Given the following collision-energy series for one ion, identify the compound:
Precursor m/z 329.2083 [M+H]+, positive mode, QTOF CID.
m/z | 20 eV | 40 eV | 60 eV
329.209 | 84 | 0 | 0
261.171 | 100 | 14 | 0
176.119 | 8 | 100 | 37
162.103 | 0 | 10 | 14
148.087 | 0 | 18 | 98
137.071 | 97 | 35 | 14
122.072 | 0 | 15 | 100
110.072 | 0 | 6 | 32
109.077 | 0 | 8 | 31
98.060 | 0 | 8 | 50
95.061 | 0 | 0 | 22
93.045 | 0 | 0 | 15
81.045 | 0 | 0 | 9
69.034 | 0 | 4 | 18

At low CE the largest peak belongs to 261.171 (C14H21N4O+); by high CE, 122.072 (C6H8N3+) is largest.
Fragments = 261.171 C14H21N4O+, 176.119 C10H14N3+, 162.103 C9H12N3+, 148.087 C8H10N3+, 137.071 C7H9N2O+, 122.072 C6H8N3+, 110.072 C5H8N3+, 109.077 C6H9N2+
Formula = C17H24N6O
Name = 1-{4-[(6-methylpyridazin-3-yl)amino]piperidin-1-yl}-4-(1H-pyrazol-1-yl)butan-1-one
Smiles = Cc1ccc(NC2CCN(C(=O)CCCn3cccn3)CC2)nn1
